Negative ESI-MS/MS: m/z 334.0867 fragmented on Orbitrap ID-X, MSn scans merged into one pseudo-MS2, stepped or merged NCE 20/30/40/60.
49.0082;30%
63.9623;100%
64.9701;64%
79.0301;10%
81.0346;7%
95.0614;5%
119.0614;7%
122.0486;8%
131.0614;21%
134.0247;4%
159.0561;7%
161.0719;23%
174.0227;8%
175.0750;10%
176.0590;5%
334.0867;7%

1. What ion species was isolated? [M-H]-
2. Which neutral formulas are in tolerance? C15H17N3O4S (0.0 ppm), C10H20F3N3O2S2 (-2.8 ppm), C17H18ClNO4 (+4.6 ppm), C12H24ClF2NOS2 (-4.8 ppm), C17H19Cl2N3 (-4.9 ppm); 42 CHNOPSFCl formulas within 5 ppm
3. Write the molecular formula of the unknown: C15H17N3O4S
4. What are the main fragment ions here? 174.0227 C6H8NO3S-; 161.0719 C9H9N2O-; 131.0614 C8H7N2-; 119.0614 C7H7N2-; 79.0301 C4H3N2-; 64.9701 HO2S-; 63.9623 O2S-; 49.0082 C4H-
5. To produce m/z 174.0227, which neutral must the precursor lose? C9H8N2O
6. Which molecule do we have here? 5-(3,4-DIMETHYL-1H-PYRAZOL-5-YL)-N-[(5-METHYLFURAN-2-YL)METHYL]FURAN-2-SULFONAMIDE
7. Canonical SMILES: Cc1ccc(CNS(=O)(=O)c2ccc(-c3n[nH]c(C)c3C)o2)o1
